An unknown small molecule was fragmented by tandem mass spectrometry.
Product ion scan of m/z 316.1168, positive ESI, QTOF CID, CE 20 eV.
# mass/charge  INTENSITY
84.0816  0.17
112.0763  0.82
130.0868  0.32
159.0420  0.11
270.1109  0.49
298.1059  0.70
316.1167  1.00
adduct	[M+H]+
precursor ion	C15H17F3NO3+
fragments	298.1059 C15H15F3NO2+, 270.1109 C14H15F3NO+, 159.0420 C8H6F3+, 130.0868 C6H12NO2+, 112.0763 C6H10NO+, 84.0816 C5H10N+
diagnostic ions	84.0816 = tetrahydropyridinium (piperidine type)
formula	C15H16F3NO3
rdbe	7
groups	carboxylic acid; amide; benzene ring; piperidine; trifluoromethyl
smiles	O=C(O)C1CCCN(C(=O)Cc2ccc(C(F)(F)F)cc2)C1
